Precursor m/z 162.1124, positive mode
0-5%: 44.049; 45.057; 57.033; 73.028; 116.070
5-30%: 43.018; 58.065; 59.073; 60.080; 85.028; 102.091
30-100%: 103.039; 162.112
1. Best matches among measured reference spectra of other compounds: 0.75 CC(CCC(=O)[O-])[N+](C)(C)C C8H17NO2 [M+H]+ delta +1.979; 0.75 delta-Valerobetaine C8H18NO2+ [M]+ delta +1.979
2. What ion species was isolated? [M]+
3. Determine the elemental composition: C7H16NO3+
4. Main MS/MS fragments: 103.039 C4H7O3+; 102.091 C5H12NO+; 85.028 C4H5O2+; 60.080 C3H10N+; 59.073 C3H9N+; 58.065 C3H8N+; 57.033 C3H5O+; 43.018 C2H3O+
5. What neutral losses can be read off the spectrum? C3H9N (trimethylamine) to 103.039, C2H4O2 (acetic acid) to 102.091
6. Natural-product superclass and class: Fatty acids / Fatty esters / Fatty acyl carnitines
7. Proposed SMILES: C[N+](C)(C)CC(O)CC(=O)O
8. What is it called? L-carnitine
9. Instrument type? Orbitrap ID-X
10. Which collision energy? stepped or merged NCE 20/30/60
